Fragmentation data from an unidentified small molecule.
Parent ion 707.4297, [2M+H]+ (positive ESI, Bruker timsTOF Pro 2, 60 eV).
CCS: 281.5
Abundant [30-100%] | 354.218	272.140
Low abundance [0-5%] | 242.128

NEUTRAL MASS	353.2103
PRECURSOR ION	C42H55N6O4+
FORMULA	C21H27N3O2
RDBE	10
GROUPS	amide; benzene ring; imidazole
SMILES	O=C(COC1CCCCC1)Nc1cccc(-c2cn3c(n2)CCCC3)c1
